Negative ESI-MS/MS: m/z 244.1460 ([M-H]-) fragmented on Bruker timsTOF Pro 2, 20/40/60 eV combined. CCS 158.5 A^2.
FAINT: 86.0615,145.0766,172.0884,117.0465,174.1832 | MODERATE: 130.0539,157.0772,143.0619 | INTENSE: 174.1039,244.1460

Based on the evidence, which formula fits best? C14H19N3O
SMILES: CCCC(=O)NCCCc1nc2ccccc2[nH]1
